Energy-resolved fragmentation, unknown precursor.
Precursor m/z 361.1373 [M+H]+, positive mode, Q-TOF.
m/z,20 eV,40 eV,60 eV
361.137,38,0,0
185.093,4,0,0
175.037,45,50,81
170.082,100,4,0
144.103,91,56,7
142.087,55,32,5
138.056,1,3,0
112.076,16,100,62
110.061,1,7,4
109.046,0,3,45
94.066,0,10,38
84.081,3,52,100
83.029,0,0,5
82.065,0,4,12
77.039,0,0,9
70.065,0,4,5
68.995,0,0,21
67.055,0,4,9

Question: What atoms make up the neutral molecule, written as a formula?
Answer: C16H19F3N2O4
Question: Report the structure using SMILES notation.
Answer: COC(=O)C1CCN(C(=O)NCc2ccc(OC(F)(F)F)cc2)CC1
